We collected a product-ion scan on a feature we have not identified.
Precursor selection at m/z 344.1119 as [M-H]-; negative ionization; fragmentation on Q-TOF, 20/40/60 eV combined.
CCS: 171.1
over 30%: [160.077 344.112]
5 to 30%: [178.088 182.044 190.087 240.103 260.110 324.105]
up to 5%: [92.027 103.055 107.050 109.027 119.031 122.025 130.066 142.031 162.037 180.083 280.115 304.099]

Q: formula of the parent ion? C16H17F3NO4-. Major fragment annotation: 240.103 C15H14NO2-; 182.044 C6H7F3NO2-; 160.077 C10H10NO-. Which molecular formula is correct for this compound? C16H18F3NO4. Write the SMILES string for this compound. c1ccc(CCC(=O)N2CC(C(=O)O)C(C(F)(F)F)C2)cc1OC. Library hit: (3S,4S)-1-[3-(3-methoxyphenyl)propanoyl]-4-(trifluoromethyl)pyrrolidine-3-carboxylic acid.
